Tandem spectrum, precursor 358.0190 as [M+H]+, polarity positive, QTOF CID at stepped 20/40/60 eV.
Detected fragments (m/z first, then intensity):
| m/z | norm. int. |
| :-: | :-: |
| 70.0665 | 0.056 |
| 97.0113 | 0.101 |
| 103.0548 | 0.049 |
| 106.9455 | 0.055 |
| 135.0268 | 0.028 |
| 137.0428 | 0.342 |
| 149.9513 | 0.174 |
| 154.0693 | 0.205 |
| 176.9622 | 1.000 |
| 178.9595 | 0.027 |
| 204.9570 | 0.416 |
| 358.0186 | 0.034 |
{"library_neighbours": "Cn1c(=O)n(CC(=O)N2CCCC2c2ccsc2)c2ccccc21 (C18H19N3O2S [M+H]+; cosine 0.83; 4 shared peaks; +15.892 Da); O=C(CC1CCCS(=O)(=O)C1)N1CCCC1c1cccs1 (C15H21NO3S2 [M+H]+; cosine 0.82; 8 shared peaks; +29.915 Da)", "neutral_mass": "357.0106", "candidate_formulas": "C17H8FNO5S (+2.8 ppm), C14H13Cl2N3O2S (+3.3 ppm), C7H12ClF3N3O6P (+3.6 ppm), C16H9FN3O2PS (-5.6 ppm), C11H9FN5O4PS (+5.7 ppm); 133 CHNOPSFCl formulas within 10 ppm", "formula": "C14H13Cl2N3O2S", "fragments": "204.9570 C6H3Cl2N2O2+, 176.9622 C5H3Cl2N2O+, 154.0693 C8H12NS+, 137.0428 C8H9S+, 97.0113 C5H5S+, 70.0665 C4H8N+", "diagnostic_ions": "70.0665 = pyrrolinium (proline/pyrrolidine immonium)", "smiles": "O=C(Cn1ncc(Cl)c(Cl)c1=O)N1CCCC1c1cccs1", "name": "4,5-dichloro-2-{2-oxo-2-[2-(thiophen-2-yl)pyrrolidin-1-yl]ethyl}-2,3-dihydropyridazin-3-one"}
